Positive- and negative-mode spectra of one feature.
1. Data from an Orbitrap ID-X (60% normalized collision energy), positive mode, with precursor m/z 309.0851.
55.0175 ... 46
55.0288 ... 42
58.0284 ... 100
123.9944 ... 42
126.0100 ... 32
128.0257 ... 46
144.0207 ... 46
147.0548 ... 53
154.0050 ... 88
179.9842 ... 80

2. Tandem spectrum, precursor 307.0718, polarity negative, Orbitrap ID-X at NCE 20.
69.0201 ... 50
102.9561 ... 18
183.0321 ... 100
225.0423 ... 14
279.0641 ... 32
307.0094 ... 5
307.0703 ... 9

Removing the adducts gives 308.0778 from 309.0851 as [M+H]+, 308.0791 from 307.0718 as [M-H]-.
FORMULA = C12H13ClN6O2
FRAGMENTS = from the [M-H]- precursor, 225.0423 C11H5N4O2-, 69.0201 CHN4-
SMILES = CNC(=O)c1cc(NC(=O)CCn2cnnn2)ccc1Cl
